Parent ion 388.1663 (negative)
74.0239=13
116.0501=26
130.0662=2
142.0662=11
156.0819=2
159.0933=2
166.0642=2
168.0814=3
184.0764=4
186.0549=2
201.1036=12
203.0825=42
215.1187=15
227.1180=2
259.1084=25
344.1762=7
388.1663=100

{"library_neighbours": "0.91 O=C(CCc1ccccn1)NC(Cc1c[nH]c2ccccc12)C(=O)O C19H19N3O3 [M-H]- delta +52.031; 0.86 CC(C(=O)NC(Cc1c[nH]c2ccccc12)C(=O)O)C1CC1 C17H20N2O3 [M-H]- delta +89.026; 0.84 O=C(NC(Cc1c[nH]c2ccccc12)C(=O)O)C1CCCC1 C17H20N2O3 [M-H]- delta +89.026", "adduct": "[M-H]-", "candidate_formulas": "C23H23N3O3 (-0.9 ppm), C18H32ClN3S2 (+2.5 ppm), C13H21F6N7 (-6.9 ppm), C15H32FNO5S2 (+7.7 ppm), C12H23N9O6 (-9.1 ppm); 93 CHNOPSFCl formulas within 10 ppm", "formula": "C23H23N3O3", "fragments": "259.1084 C14H15N2O3-, 215.1187 C13H15N2O-, 203.0825 C11H11N2O2-, 116.0501 C8H6N-, 74.0239 C2H4NO2-", "class": "Carboxylic acids and derivatives", "groups": "carboxylic acid, amide, benzene ring, indole", "smiles": "O=C(CCCc1c[nH]c2ccccc12)NC(Cc1c[nH]c2ccccc12)C(=O)O", "instrument": "Bruker timsTOF Pro 2", "collision_energy": "stepped 20/40/60 eV", "ccs": "196.7"}
